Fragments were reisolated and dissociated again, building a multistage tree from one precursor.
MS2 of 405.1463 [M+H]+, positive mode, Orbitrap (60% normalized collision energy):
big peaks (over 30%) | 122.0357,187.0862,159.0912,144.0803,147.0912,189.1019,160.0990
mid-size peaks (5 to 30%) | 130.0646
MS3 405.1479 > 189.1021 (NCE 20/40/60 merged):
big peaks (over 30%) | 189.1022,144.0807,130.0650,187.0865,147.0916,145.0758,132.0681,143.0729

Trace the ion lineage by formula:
C20H25N2O5S+ -(C9H12O4S)-> C11H13N2O+
{"formula": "C20H24N2O5S", "smiles": "CCS(=O)(=O)N1CCCc2cc(NC(=O)COc3ccccc3OC)ccc21"}
